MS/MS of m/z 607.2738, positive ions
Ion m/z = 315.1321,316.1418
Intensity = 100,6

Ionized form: [2M+Na]+
What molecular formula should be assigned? C15H20N2O4
Annotated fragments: 315.1321 C15H20N2NaO4+
Instrument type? Bruker timsTOF Pro 2
Energy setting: stepped 20/40/60 eV
CCS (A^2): 234.8
